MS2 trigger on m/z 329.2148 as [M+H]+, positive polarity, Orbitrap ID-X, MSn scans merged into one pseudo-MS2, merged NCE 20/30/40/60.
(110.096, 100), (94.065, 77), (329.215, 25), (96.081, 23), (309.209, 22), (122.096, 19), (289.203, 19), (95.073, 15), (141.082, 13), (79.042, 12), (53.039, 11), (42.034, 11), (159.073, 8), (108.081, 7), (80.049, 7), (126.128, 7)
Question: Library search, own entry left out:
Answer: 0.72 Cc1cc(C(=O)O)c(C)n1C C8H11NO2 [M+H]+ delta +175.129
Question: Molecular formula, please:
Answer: C16H26F2N4O
Question: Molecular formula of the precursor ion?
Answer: C16H27F2N4O+
Question: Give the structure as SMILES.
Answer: Cc1nn(C(F)F)c(C)c1CC(=O)NCCC1CCN(C)CC1
